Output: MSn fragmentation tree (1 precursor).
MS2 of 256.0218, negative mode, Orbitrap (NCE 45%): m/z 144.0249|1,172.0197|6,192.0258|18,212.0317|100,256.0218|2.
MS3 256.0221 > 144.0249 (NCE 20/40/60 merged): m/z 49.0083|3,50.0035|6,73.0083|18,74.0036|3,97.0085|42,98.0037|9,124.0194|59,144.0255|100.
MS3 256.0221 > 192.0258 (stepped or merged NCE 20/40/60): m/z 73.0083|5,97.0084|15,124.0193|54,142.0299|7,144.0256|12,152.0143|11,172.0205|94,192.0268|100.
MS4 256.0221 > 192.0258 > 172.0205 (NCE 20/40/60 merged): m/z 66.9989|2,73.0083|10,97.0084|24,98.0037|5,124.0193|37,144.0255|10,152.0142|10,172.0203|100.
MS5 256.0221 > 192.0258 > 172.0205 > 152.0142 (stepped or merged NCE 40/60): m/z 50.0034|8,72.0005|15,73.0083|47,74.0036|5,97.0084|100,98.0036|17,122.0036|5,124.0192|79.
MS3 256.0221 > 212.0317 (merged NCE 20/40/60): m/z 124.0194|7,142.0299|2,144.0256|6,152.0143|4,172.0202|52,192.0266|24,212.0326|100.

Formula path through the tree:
C11H5F3NO3- -(CHFO2)-> C10H4F2NO- -(FH)-> C10H3FNO- -(FH)-> C10H2NO-
C11H5F3NO3- -(CO2)-> C10H5F3NO-
Adduct	[M-H]-
Formula	C11H6F3NO3
Smiles	O=C(O)c1c[nH]c2c(C(F)(F)F)cccc2c1=O
